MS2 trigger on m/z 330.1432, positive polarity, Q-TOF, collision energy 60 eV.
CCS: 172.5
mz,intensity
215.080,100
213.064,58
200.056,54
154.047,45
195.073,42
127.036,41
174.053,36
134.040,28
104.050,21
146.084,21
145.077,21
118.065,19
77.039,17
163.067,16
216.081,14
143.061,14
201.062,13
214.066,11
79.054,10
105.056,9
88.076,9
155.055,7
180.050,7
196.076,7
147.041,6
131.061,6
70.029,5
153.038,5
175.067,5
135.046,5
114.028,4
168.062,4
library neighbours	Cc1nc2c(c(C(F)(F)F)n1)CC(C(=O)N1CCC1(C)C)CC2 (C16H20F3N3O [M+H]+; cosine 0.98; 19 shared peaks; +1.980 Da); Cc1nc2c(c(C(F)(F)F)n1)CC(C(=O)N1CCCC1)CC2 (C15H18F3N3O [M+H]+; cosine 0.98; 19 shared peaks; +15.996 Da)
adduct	[M+H]+
candidate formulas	C15H18F3N3O2 (+2.5 ppm), C9H23N5O6S (-3.0 ppm), C13H15N9O2 (+3.2 ppm); 50 CHNOPSFCl formulas within 10 ppm
formula	C15H18F3N3O2
fragments	215.080 C10H10F3N2+; 213.064 C10H8F3N2+; 200.056 C9H7F3N2+; 195.073 C10H9F2N2+; 174.053 C8H7F3N+; 154.047 C8H6F2N+; 146.084 C9H10N2+; 104.050 C7H6N+
smiles	Cc1nc2c(c(C(F)(F)F)n1)CC(C(=O)N1CCOCC1)CC2
